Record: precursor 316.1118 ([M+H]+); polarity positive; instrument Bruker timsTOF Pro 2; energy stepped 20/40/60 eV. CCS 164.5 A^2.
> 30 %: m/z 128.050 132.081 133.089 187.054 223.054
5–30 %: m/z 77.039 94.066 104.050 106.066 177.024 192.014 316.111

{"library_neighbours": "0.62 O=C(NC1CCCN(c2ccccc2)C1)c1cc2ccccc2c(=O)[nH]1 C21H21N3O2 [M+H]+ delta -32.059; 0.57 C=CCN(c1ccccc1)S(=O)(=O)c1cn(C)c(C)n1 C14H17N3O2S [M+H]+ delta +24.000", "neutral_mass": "315.1041", "candidate_formulas": "C16H17N3O2S (+1.2 ppm), C10H23Cl2N5S (-1.9 ppm), C15H22ClNO2S (-4.6 ppm), C11H23FNO4PS (-7.7 ppm); 47 CHNOPSFCl formulas within 10 ppm", "formula": "C16H17N3O2S", "diagnostic_ions": "77.039 = phenyl", "smiles": "CN(C(C)(C#N)C1CC1)S(=O)(=O)c1cccc2cccnc12"}
